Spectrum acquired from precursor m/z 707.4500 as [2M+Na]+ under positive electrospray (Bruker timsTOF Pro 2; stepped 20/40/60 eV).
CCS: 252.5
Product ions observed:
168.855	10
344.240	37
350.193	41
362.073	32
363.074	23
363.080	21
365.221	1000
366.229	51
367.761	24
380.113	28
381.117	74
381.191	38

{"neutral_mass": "342.2307", "formula": "C21H30N2O2", "fragments": "365.221 C21H30N2NaO2+"}
